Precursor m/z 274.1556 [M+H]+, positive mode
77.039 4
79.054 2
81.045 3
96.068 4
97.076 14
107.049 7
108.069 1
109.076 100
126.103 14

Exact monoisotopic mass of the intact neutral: 273.1477
Formula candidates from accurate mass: C7H21ClFN7O (+1.1 ppm), C15H19N3O2 (+2.2 ppm), C12H23ClF3N (+4.4 ppm), C10H19F4N3O (+7.0 ppm); 12 CHNOPSFCl formulas within 10 ppm
What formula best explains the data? C15H19N3O2
The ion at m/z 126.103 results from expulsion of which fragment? C9H8O2
Rings/DBs: 8
Structure, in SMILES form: Cn1ccnc1CCNC(=O)CCOc1ccccc1
Which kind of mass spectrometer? Bruker timsTOF Pro 2
CE: 40 eV
CCS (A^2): 162.0
